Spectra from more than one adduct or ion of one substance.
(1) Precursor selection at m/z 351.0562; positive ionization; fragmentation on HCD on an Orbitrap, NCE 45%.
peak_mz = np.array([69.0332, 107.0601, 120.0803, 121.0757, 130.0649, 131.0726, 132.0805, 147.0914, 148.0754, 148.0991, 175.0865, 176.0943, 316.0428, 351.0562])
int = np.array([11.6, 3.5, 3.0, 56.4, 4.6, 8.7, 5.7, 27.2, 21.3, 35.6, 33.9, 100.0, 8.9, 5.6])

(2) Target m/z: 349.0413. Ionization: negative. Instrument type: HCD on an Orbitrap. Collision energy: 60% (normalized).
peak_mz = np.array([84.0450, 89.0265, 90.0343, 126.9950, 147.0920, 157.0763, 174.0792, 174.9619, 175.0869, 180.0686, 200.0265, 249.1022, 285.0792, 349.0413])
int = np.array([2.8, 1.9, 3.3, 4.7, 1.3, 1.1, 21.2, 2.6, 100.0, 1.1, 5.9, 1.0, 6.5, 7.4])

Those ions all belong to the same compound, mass 350.0489 from 351.0562 as [M+H]+; 350.0486 from 349.0413 as [M-H]-.
{"formula": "C16H15ClN2O3S", "fragments": "from the [M+H]+ precursor, 176.0943 C10H12N2O+, 175.0865 C10H11N2O+, 148.0991 C9H12N2+, 147.0914 C9H11N2+, 121.0757 C7H9N2+", "smiles": "c1ccc(NS(=O)(=O)c2cccc(Cl)c2)cc1N1CCCC1=O"}
